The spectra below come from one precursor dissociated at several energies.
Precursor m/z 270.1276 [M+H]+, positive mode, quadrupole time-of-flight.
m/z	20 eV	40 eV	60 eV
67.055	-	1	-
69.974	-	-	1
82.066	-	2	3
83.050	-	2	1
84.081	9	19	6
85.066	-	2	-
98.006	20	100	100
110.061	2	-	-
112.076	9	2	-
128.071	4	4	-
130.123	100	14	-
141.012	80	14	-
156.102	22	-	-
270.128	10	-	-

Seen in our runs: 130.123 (C7H16NO+) tops the low-energy scan, 98.006 (C4H4NS+) tops the high-energy scan.
- Fragmentation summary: 156.102 C8H14NO2+, 141.012 C5H5N2OS+, 130.123 C7H16NO+, 98.006 C4H4NS+, 84.081 C5H10N+
- Give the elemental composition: C12H19N3O2S
- Structure, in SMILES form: C(=O)(NCc1nccs1)N1CCC(COCC)C1
